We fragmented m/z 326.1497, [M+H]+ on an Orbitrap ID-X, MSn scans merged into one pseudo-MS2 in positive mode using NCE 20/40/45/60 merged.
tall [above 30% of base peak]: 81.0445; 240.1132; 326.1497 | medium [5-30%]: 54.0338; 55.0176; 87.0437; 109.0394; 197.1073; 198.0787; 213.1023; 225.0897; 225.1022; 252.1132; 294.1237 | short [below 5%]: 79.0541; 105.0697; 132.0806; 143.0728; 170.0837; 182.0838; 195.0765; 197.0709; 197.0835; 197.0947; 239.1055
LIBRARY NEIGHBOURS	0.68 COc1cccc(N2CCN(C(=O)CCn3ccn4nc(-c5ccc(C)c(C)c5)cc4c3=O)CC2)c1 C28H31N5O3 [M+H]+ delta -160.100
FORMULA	C18H19N3O3
GROUPS	ester; methoxy; benzene ring; pyrazole
SMILES	COC(=O)CCn1ccn2nc(-c3ccc(C)c(C)c3)cc2c1=O
